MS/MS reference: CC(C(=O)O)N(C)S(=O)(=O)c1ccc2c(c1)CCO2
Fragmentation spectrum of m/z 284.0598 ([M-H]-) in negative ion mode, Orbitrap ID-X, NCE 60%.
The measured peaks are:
'63.962' '100'; '64.970' '16'; '93.996' '12'; '119.050' '73'; '183.011' '41'; '212.038' '15'
